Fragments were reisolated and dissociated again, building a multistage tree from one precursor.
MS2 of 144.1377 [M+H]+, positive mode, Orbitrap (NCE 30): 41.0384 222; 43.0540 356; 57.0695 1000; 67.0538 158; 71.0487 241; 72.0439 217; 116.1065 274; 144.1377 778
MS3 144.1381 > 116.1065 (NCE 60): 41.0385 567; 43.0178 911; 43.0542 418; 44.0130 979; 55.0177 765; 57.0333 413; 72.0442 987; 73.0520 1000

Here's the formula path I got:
C8H18NO+ -(C2H4)-> C6H14NO+
{"formula": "C8H17NO", "name": "Valpromide", "smiles": "CCCC(CCC)C(N)=O"}
